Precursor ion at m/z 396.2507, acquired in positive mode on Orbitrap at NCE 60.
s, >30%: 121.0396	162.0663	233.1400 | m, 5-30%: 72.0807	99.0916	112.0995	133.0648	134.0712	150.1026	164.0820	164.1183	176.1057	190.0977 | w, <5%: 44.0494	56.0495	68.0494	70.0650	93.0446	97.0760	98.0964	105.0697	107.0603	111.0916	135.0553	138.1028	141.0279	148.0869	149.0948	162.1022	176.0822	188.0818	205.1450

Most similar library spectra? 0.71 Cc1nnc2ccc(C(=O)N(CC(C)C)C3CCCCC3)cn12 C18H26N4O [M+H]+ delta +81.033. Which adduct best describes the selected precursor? [M+H]+. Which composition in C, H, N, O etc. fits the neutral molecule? C21H29N7O. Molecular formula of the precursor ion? C21H30N7O+. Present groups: amide, tertiary amine, pyridine, piperazine, pyrimidine. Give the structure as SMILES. CCN1CCN(c2ncc(C(=O)N3CCN(c4ccccn4)CC3)c(C)n2)CC1.
